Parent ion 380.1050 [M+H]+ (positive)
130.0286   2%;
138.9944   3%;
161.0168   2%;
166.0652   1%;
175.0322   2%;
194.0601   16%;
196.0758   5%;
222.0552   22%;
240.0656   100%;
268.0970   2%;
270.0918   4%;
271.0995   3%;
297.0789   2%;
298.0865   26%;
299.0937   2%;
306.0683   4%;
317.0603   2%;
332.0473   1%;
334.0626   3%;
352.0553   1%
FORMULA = C22H18ClNO3
FRAGMENTS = 298.0865 C20H12NO2+; 240.0656 C14H10NO3+; 222.0552 C14H8NO2+; 196.0758 C13H10NO+; 194.0601 C13H8NO+
SMILES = CCOC(=O)C1=C(C)NC2=C(C(=O)c3ccccc32)C1c1cccc(Cl)c1
INSTRUMENT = Orbitrap ID-X
COLLISION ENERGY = NCE 60%
